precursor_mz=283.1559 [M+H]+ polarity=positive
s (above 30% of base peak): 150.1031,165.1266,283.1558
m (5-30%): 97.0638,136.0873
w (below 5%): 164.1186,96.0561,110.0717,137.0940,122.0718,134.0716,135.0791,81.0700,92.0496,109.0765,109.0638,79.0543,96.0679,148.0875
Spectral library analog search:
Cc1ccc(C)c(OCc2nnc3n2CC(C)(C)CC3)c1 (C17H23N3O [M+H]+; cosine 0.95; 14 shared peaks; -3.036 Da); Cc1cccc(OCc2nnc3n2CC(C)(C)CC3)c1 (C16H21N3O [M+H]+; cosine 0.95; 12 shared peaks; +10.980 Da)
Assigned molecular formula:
C16H18N4O
Key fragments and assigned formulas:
164.1186 C9H14N3+, 150.1031 C8H12N3+, 136.0873 C7H10N3+
Structure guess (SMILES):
n12c(nnc1COc1ccc(C#N)cc1)CCC(C)(C)C2
MS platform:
Bruker timsTOF Pro 2
Which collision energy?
stepped 20/40/60 eV
CCS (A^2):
174.5
